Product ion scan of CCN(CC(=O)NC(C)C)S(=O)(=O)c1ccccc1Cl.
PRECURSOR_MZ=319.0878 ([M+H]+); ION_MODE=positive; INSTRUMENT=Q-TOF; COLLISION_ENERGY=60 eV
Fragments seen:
74.015 6 C6H2+
75.023 24 C6H3+
111.000 100 C6H4Cl+
139.006 5
Ion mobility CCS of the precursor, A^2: 166.8
